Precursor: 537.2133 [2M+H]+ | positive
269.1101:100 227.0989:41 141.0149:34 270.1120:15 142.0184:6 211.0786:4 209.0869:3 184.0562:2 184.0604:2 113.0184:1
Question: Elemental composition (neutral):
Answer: C13H14F2N2O2
Question: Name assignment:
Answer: 1-[4-(2,4-difluorobenzoyl)piperazin-1-yl]ethan-1-one
Question: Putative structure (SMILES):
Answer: CC(=O)N1CCN(C(=O)c2ccc(F)cc2F)CC1
Question: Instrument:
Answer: Bruker timsTOF Pro 2
Question: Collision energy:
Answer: stepped 20/40/60 eV
Question: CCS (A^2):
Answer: 234.9
